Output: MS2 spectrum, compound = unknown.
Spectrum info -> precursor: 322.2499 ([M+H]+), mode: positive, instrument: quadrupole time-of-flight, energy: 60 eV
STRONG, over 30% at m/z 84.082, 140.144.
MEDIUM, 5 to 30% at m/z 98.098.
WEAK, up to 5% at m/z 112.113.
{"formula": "C18H31N3O2", "groups": "amide, tertiary amine, piperidine, furan", "smiles": "CCCCN1CCCCC1C(=O)NCC(c1ccco1)N(C)C"}
